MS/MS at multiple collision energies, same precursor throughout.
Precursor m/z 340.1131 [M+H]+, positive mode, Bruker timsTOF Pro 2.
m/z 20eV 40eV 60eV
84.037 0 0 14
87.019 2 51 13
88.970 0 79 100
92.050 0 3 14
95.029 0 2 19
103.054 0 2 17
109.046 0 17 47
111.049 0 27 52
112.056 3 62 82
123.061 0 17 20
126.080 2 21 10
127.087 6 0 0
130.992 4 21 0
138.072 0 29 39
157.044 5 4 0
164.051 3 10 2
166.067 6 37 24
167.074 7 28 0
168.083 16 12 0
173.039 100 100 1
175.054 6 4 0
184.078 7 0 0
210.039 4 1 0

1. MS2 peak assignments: 168.083 C9H11FNO+, 166.067 C9H12NS+, 138.072 C8H9FN+, 126.080 C6H10N2O+, 112.056 C6H7FN+, 109.046 C7H6F+, 95.029 C6H4F+, 92.050 C6H6N+
2. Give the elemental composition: C15H18FN3O3S
3. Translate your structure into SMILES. CC(C)c1noc(CS(=O)C(C)C(=O)Nc2cccc(F)c2)n1
